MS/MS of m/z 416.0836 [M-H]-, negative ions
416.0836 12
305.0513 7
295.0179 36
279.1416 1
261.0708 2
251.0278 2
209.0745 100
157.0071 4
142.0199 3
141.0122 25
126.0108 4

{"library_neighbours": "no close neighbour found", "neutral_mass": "417.0914", "formula": "C20H20ClN3O3S", "precursor_ion": "C20H19ClN3O3S-", "groups": "imide, methoxy, benzene ring, aryl chloride", "smiles": "CNC(=S)N(Cc1ccc(OC)cc1)C1CC(=O)N(c2ccc(Cl)cc2)C1=O", "name": "N-[1-(4-chlorophenyl)-2,5-dioxo-3-pyrrolidinyl]-N-(4-methoxybenzyl)-N'-methylthiourea", "instrument": "Orbitrap ID-X", "collision_energy": "NCE 20/30/60 merged"}
